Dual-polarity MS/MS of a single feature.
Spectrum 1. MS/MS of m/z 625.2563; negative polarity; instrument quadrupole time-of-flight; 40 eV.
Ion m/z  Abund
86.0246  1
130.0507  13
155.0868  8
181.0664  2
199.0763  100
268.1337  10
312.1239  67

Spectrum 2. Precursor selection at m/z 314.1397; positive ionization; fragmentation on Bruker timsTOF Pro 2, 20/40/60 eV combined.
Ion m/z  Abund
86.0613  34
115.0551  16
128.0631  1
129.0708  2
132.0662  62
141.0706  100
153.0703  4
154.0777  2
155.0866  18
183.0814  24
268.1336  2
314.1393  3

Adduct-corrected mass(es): 313.1318 from 625.2563 as [2M-H]-; 313.1324 from 314.1397 as [M+H]+.
formula: C18H19NO4
fragments: from the [M+H]+ precursor, 183.0814 C13H11O+, 155.0866 C12H11+, 141.0706 C11H9+, 132.0662 C5H10NO3+, 86.0613 C4H8NO+
smiles: O=C(O)C1COCCN1C(=O)CCc1ccc2ccccc2c1
